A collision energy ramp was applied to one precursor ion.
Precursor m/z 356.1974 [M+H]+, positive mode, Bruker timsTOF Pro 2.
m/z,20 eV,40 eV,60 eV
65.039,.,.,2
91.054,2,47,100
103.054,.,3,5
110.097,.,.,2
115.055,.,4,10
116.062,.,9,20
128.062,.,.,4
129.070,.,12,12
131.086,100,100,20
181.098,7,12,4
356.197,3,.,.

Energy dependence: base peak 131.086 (C10H11+) at low CE -> 91.054 (C7H7+) at high CE.
Main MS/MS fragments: 181.098 C9H13N2O2+; 131.086 C10H11+; 129.070 C10H9+; 116.062 C9H8+; 115.055 C9H7+; 91.054 C7H7+. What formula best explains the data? C20H25N3O3. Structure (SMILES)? CC12CN(CC(=O)NC(c3ccccc3)C3CC3)CC1(C)C(=O)NC2=O.
